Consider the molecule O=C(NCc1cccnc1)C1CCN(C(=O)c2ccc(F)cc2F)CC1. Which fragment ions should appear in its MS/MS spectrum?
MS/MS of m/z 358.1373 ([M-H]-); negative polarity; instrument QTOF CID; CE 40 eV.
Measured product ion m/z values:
113.0207 ... 100; 93.0153 ... 62; 73.0088 ... 4; 201.1014 ... 2
CCS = 189.1
